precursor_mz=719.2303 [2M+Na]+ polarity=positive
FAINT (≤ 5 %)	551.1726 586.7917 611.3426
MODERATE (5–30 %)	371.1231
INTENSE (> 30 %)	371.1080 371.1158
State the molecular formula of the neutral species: C19H16N4O3. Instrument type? Bruker timsTOF Pro 2. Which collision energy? 20 eV. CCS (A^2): 275.0.
